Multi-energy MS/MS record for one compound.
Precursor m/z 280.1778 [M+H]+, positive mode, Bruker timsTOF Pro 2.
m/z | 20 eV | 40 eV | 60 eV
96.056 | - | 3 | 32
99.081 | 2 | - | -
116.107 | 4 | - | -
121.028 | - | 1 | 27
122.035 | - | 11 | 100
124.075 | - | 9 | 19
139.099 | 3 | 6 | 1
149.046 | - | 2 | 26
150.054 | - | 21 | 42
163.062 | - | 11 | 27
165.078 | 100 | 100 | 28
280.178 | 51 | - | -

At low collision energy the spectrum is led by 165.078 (C7H9N4O+); at high energy, 122.035 (C5H4N3O+) takes over.
What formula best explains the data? C13H21N5O2. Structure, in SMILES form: COCC1(NC(=O)Nc2cnc(N(C)C)nc2)CCC1.
